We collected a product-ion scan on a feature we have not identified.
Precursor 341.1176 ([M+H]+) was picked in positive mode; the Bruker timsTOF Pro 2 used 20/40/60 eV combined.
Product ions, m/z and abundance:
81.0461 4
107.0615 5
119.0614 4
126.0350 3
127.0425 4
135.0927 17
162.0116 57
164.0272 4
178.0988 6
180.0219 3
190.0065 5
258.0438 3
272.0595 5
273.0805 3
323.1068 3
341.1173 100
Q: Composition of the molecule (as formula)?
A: C18H17ClN4O
Q: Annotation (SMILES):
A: O=C(c1cc(Cl)c2ccccc2n1)N1CCCCC1c1ncc[nH]1
